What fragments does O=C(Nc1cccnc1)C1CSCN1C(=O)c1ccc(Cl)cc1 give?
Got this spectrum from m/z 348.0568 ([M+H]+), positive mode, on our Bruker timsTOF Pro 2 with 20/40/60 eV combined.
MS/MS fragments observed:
95.0615 8
107.0614 3
111.0004 28
121.0404 8
138.9952 100
215.0381 5
226.0099 17
233.0480 7
254.0044 12
348.0577 34
